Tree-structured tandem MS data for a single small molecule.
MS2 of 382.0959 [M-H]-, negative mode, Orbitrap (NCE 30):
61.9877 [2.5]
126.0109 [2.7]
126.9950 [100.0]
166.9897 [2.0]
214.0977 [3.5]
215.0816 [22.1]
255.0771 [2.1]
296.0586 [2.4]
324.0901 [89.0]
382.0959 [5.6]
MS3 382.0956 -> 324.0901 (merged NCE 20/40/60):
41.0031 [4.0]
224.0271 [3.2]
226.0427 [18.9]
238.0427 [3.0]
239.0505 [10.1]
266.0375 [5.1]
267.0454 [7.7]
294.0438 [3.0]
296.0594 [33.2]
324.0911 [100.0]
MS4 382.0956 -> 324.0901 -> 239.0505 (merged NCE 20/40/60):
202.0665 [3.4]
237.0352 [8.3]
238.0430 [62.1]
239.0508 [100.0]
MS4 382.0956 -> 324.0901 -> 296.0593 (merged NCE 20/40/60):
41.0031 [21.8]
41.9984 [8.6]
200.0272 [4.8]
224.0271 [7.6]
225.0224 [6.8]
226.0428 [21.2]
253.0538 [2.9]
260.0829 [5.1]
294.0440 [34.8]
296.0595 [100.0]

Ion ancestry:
C20H17ClN3O3- -(C2H2O2)-> C18H15ClN3O- -(C2H4)-> C16H11ClN3O-
1. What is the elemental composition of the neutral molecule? C20H18ClN3O3
2. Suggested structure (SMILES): CCOc1ccc(-c2cccc(NC(=O)COc3ccc(Cl)cc3)c2)nn1
